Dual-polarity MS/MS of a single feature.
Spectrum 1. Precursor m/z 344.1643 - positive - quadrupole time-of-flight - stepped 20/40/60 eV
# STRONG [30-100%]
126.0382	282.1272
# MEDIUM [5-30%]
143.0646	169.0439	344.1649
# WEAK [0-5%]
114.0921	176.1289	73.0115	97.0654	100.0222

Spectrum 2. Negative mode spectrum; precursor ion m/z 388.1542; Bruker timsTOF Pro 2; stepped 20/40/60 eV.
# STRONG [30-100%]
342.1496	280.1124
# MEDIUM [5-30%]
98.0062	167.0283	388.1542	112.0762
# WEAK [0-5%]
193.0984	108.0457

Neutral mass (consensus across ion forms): 343.1570 from 344.1643 as [M+H]+, 343.1560 from 388.1542 as [M+HCOO]-
Question: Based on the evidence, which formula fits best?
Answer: C15H25N3O4S
Question: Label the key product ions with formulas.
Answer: from the [M+H]+ precursor, 282.1272 C13H20N3O2S+, 169.0439 C7H9N2OS+, 143.0646 C6H11N2S+, 126.0382 C6H8NS+, 114.0921 C6H12NO+
Question: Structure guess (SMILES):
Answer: Cc1csc(C(C)NC(=O)NCC2(OCCO)CCOCC2)n1
Question: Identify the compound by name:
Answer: 1-{[4-(2-hydroxyethoxy)oxan-4-yl]methyl}-3-[1-(4-methyl-1,3-thiazol-2-yl)ethyl]urea
